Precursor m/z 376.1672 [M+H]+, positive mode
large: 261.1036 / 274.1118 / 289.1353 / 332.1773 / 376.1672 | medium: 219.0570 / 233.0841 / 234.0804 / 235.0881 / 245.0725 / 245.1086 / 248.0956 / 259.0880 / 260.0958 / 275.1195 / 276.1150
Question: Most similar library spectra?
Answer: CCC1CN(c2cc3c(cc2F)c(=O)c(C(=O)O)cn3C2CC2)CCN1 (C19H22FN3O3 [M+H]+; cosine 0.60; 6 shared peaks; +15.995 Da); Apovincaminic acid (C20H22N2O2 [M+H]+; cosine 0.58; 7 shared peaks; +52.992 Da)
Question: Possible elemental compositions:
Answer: C19H28ClF2NS (0.0 ppm), C19H22FN3O4 (+1.3 ppm), C14H23ClFN7O2 (+3.6 ppm), C19H25N3O3S (-4.6 ppm); 42 CHNOPSFCl formulas within 5 ppm
Question: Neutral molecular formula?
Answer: C19H22FN3O4
Question: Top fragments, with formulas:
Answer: 332.1773 C18H23FN3O2+; 289.1353 C16H18FN2O2+; 261.1036 C14H14FN2O2+
Question: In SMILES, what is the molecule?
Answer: COc1c(N2CCNC(C)C2)c(F)cc2c(=O)c(C(=O)O)cn(C3CC3)c12
Question: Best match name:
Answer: Gatifloxacin
Question: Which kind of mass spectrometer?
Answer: Orbitrap ID-X
Question: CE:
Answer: 30% (normalized)
